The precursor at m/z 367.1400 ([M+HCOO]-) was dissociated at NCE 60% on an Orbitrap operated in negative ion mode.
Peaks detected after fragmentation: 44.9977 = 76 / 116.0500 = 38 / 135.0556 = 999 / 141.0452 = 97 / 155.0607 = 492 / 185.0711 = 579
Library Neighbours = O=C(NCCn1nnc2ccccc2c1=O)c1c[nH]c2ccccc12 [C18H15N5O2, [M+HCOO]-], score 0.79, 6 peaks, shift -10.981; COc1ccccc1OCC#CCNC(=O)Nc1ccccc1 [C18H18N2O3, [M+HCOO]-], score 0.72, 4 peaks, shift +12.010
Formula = C18H18N4O2
Fragments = 185.0711 C11H9N2O-; 155.0607 C10H7N2-; 141.0452 C9H5N2-; 135.0556 C7H7N2O-; 116.0500 C8H6N-
Smiles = O=C(NCCn1cnc(C2CC2)cc1=O)c1ccc2cc[nH]c2c1
